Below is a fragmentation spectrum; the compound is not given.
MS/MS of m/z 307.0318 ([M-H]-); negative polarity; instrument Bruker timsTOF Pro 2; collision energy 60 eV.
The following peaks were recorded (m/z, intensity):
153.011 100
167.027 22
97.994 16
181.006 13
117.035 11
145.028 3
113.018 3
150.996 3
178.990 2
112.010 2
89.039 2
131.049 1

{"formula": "C14H13ClN2O2S", "name": "6-chloro-N-(5-methyl-1,3-thiazol-2-yl)-3,4-dihydro-2H-1-benzopyran-3-carboxamide", "smiles": "Cc1cnc(NC(=O)C2COc3ccc(Cl)cc3C2)s1"}
